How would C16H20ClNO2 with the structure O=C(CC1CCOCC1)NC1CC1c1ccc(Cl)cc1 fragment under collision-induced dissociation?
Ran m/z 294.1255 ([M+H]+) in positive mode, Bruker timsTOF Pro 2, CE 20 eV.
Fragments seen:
Abundant (above 30% of base peak)	83.0499, 151.0313, 168.0578
Less abundant (5-30%)	125.0158, 127.0757, 294.1262
